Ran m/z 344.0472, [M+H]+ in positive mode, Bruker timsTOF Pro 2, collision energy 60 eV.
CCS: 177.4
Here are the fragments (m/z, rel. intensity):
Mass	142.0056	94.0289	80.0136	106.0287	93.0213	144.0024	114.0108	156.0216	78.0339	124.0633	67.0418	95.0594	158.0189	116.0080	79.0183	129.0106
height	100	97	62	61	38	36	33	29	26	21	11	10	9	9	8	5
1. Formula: C13H14ClN3O4S
2. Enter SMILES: COc1ccc(NS(=O)(=O)c2c[nH]c(C(=O)NC)c2)cc1Cl
